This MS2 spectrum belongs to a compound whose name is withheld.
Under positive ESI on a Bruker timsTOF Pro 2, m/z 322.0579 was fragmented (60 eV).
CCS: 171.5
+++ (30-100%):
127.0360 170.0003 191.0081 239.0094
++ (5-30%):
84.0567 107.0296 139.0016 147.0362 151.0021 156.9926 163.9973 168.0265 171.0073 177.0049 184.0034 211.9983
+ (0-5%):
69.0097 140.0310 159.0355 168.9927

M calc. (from [M+H]+): 322.0579 - 1.0073 = 321.0506 Da
Q: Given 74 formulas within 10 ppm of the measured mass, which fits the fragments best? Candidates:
C10H10F3N5O2S -0.3 ppm, 94%
C11H14F2N3O2PS -1.9 ppm, 95%
C13H9F2N5OS +3.2 ppm, 99%
C12H11ClF3N3O2 +4.5 ppm, 93%
C10H8ClN9O2 +5.2 ppm, 92%
Fragment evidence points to C13H9F2N5OS; deviation +3.2 ppm, 11 rings plus double bonds.
So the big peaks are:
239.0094 C10H5F2N2OS+, loss of C3H5N3
84.0567 C3H6N3+, loss of C10H4F2N2OS
Rough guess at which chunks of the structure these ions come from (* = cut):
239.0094 *C(=O)Nc1nc(-c2cc(F)ccc2F)cs1
84.0567 *c1cnnn1C
The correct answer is N-[4-(2,5-difluorophenyl)-1,3-thiazol-2-yl]-1-methyl-1H-1,2,3-triazole-5-carboxamide, C13H9F2N5OS, SMILES Cn1nncc1C(=O)Nc1nc(-c2cc(F)ccc2F)cs1.
